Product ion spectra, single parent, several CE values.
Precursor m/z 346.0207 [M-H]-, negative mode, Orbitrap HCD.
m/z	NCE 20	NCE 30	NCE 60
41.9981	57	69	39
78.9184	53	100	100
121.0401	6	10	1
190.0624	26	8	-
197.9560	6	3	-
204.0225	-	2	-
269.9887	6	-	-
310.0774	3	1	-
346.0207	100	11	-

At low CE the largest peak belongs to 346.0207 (C15H13BrN3O2-); by high CE, 78.9184 (Br-) is largest.
1. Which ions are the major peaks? 190.0624 C9H8N3O2-, 121.0401 C6H5N2O-, 78.9184 Br-, 41.9981 CNO-
2. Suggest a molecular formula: C15H14BrN3O2
3. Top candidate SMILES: O=C(NCCNC(=O)c1ccccc1Br)c1ccncc1
